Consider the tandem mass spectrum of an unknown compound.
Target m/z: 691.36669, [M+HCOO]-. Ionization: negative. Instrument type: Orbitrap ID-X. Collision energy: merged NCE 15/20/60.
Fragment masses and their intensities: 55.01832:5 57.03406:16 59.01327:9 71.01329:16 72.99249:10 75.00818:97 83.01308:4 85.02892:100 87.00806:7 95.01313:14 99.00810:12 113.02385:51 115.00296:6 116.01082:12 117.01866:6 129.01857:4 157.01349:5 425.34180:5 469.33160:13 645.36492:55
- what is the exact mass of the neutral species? 646.3717
- State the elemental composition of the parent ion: C37H55O12-
- Product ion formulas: 469.33160 C30H45O4-; 113.02385 C5H5O3-; 99.00810 C4H3O3-; 95.01313 C5H3O2-; 85.02892 C4H5O2-; 75.00818 C2H3O3-; 71.01329 C3H3O2-; 57.03406 C3H5O-
- Looking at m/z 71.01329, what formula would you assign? C3H3O2-
- To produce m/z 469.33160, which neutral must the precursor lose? C7H10O8
- Are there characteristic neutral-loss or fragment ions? 113.02385 = hexuronic-acid or hexose ring fragment; 59.01327 = acetate or sugar cross-ring ion
- Provide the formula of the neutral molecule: C36H54O10
- Index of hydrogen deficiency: 10
- What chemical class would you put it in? Prenol lipids
- Which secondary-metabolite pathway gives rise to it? Terpenoids; Triterpenoids
- Predicted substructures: carboxylic acid, ketone, alcohol, glycoside
- SMILES: CC1(C(=O)O)CCC2(C)CCC3(C)C(=CC(=O)C4C5(C)CCC(OC6OC(C(=O)O)C(O)C(O)C6O)C(C)(C)C5CCC43C)C2C1
- What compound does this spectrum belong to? Monoglucuronylglycyrrhetinic acid
- Dominant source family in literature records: Fabaceae
